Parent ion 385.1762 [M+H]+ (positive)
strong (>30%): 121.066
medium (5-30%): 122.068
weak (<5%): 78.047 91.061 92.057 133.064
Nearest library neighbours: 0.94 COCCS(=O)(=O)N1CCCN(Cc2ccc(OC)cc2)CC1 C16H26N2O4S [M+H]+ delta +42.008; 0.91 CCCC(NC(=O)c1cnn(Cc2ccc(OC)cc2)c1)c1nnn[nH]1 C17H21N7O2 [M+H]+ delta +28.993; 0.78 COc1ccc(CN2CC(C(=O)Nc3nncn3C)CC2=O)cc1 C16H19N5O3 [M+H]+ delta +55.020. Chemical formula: C21H24N2O5. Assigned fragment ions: 133.064 C9H9O+; 121.066 C8H9O+; 78.047 C6H6+. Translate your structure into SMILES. CCN(CC(=O)Nc1ccc2c(c1)OCCO2)C(=O)Cc1ccc(OC)cc1. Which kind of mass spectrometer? Bruker timsTOF Pro 2. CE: 60 eV. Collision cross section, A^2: 277.8.
